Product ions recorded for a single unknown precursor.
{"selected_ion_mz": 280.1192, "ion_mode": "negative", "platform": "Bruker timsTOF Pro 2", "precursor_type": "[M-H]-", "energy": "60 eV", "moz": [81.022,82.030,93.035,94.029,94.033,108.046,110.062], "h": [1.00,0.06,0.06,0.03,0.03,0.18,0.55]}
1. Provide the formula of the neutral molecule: C14H19NO5
2. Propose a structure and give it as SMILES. Cc1oc(CNC(=O)CCC2CCCO2)cc1C(=O)O
